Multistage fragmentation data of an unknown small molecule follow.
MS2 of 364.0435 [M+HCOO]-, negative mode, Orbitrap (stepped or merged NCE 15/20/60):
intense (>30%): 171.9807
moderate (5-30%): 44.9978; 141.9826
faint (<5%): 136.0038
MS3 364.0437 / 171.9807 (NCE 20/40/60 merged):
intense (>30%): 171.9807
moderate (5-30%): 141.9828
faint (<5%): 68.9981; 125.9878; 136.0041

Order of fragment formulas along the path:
C13H15ClNO9-, minus C7H12O6 gives C6H3ClNO3-
1. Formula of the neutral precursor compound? C12H14ClNO7
2. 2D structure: CC1OC(Oc2ccc([N+](=O)[O-])cc2Cl)C(O)C(O)C1O
